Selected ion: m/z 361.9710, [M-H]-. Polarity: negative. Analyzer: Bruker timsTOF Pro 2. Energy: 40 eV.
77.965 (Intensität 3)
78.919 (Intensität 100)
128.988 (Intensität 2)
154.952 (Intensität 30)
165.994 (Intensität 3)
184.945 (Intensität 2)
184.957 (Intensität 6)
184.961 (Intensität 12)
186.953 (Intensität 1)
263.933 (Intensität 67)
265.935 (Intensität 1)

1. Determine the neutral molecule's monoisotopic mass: 362.9776
2. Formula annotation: C12H14BrNO5S
3. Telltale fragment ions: 78.919 = bromide
4. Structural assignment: COc1ccc(Br)cc1S(=O)(=O)NC1CC(C(=O)O)C1
